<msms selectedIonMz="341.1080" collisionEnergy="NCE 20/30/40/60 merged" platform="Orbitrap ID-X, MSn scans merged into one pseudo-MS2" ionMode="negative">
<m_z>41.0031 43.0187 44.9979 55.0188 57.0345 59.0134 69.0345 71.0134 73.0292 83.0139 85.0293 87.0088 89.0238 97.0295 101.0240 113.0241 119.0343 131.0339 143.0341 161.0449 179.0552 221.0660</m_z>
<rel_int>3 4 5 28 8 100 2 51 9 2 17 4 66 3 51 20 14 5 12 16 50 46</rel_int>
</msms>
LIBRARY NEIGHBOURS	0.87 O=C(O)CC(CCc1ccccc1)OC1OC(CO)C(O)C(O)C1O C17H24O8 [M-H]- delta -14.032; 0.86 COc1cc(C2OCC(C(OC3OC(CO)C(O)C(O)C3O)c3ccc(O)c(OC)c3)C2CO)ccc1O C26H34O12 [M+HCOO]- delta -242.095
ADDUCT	[M-H]-
NEUTRAL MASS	342.1162
CANDIDATE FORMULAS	C12H21F2N2O5P (-1.0 ppm), C11H24Cl2N6S (-2.2 ppm), C12H22O11 (-2.7 ppm), C14H16F2N4O4 (+3.8 ppm), C16H22O6S (+4.6 ppm); 35 CHNOPSFCl formulas within 5 ppm
FORMULA	C12H22O11
DIAGNOSTIC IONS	113.0241 = hexuronic-acid or hexose ring fragment, 59.0134 = acetate or sugar cross-ring ion
RDBE	2
CLASS	Organic oxygen compounds > Organooxygen compounds
NAME	melibiose
SMILES	OCC1OC(OCC2OC(O)C(O)C(O)C2O)C(O)C(O)C1O
REPORTED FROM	Escherichia coli, Homo sapiens, Gentiana lutea, among others
